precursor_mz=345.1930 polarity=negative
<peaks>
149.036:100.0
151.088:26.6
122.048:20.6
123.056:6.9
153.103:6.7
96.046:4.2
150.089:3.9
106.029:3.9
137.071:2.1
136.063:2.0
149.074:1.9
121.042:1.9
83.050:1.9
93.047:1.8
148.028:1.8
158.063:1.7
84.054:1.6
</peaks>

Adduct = [M-H]-
Candidate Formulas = C18H26N4O3 (-0.6 ppm), C11H26N10OS (-2.6 ppm), C18H29ClF2N2 (+4.5 ppm), C16H25F3N4O (+6.4 ppm), C10H27FN6O6 (+7.7 ppm); 27 CHNOPSFCl formulas within 10 ppm
Formula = C18H26N4O3
Fragments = 153.103 C8H13N2O-; 151.088 C8H11N2O-; 149.036 C7H5N2O2-; 123.056 C6H7N2O-; 122.048 C6H6N2O-
Rdbe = 8
Smiles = C1C2C(CCCN2C(=O)Nc2cc(C)cnc2OC(C)C)C(=O)N1C
Instrument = Bruker timsTOF Pro 2
Collision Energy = 60 eV
Ccs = 189.7
